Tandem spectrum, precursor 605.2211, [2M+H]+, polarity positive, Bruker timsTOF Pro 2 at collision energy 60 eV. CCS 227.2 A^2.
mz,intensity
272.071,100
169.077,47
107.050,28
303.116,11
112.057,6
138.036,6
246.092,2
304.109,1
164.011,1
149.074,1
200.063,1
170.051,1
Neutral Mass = 302.1067
Formula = C16H15FN2O3
Smiles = CNC(=O)c1cc(NC(=O)Cc2cccc(O)c2)ccc1F
